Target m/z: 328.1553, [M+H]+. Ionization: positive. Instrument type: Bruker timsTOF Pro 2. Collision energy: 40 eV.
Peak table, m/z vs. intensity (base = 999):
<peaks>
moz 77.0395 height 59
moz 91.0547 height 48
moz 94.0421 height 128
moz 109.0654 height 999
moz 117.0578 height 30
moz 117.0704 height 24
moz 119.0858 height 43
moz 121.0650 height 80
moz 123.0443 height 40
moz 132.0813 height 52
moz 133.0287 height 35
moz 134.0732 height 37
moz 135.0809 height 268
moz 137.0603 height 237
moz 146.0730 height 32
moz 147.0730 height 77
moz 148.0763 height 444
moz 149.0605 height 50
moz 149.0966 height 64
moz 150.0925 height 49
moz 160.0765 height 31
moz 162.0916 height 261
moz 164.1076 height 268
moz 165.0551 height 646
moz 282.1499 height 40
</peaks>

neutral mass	327.1471
diagnostic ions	121.0650 = methoxybenzyl; 77.0395 = phenyl
formula	C19H21NO4
smiles	COc1cccc(C(C(=O)O)N2CCc3cc(OC)ccc3C2)c1
